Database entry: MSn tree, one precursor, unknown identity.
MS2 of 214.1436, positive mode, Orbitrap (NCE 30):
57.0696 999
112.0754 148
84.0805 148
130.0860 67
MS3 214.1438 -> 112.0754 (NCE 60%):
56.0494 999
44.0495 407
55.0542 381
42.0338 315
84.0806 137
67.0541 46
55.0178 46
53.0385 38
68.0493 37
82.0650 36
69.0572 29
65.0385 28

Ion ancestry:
C11H20NO3+ -(C5H10O2)-> C6H10NO+
{"adduct": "[M+H]+", "formula": "C11H19NO3", "smiles": "CC(C)(C)C(=O)N1CCCC(C(=O)O)C1"}
